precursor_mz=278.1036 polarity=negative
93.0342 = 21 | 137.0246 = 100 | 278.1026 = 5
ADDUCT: [M-H]-
CANDIDATE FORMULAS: C14H17NO5 (+0.7 ppm), C12H19F2NO2S (+1.5 ppm), C8H18N5O4P (+4.4 ppm), C13H18N3O2P (-10.0 ppm); 18 CHNOPSFCl formulas within 10 ppm
FORMULA: C14H17NO5
PRECURSOR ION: C14H16NO5-
FRAGMENTS: 137.0246 C7H5O3-; 93.0342 C6H5O-
SMILES: O=C(O)c1ccc(OCCNC(=O)C2CC(O)C2)cc1
INSTRUMENT: Bruker timsTOF Pro 2
COLLISION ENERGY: 20 eV
CCS: 174.0
